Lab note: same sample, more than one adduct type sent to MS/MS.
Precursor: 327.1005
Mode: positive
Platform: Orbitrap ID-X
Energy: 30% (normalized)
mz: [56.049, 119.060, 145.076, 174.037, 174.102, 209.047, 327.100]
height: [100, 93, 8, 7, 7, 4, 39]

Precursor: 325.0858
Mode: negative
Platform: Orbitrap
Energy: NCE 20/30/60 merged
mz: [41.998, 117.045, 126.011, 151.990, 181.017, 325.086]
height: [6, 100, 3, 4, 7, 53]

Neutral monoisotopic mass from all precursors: 326.0932 from 327.1005 as [M+H]+; 326.0931 from 325.0858 as [M-H]-.
Formula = C17H15ClN4O
Fragments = from the [M+H]+ precursor, 209.047 C10H10ClN2O+, 174.102 C10H12N3+, 145.076 C9H9N2+, 119.060 C7H7N2+, 56.049 C3H6N+
Smiles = c1(NC(=O)N2CC(n3cnc4ccccc43)C2)cccc(Cl)c1
